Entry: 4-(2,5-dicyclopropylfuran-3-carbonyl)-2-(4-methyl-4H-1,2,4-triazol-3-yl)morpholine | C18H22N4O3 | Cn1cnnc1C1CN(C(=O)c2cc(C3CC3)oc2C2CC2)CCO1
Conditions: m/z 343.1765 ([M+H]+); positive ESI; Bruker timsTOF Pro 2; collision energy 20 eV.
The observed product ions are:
(147.0813, 5) "C10H11O+";
(175.0762, 100) "C11H11O2+";
(343.1771, 50) "C18H23N4O3+"
Collision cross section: 184.1
